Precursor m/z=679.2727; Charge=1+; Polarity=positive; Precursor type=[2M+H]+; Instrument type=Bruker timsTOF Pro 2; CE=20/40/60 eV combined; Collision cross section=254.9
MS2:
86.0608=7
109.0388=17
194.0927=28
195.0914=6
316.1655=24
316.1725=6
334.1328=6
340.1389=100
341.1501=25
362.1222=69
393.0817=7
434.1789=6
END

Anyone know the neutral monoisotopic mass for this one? 339.1331
Molecular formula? C17H17N5O3
Functional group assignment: amide; benzene ring; morpholine; pyrazole
Give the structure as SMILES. Cc1cc(C(=O)N2CCOCC2c2noc(-c3ccccc3)n2)[nH]n1
